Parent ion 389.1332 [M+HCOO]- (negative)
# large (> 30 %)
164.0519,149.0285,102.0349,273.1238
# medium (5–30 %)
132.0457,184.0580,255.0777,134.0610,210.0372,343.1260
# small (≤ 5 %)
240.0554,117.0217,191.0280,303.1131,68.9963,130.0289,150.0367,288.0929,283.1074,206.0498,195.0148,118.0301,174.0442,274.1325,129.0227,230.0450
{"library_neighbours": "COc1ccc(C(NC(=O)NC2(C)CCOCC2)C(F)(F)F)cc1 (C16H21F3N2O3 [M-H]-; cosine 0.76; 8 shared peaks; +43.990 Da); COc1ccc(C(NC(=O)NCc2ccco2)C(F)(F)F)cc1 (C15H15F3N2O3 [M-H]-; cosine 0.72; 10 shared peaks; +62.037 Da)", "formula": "C16H19F3N2O3", "precursor_ion": "C17H20F3N2O5-", "fragments": "343.1260 C16H18F3N2O3-, 273.1238 C15H17N2O3-, 210.0372 C10H6F2NO2-, 184.0580 C9H8F2NO-, 164.0519 C9H7FNO-, 134.0610 C8H8NO-, 132.0457 C8H6NO-", "groups": "methoxy; urea; benzene ring; trifluoromethyl", "smiles": "COc1ccc(C(NC(=O)NC2CC3CCC2O3)C(F)(F)F)cc1", "name": "3-{7-oxabicyclo[2.2.1]heptan-2-yl}-1-[2,2,2-trifluoro-1-(4-methoxyphenyl)ethyl]urea", "instrument": "Bruker timsTOF Pro 2", "collision_energy": "40 eV", "ccs": "188.3"}
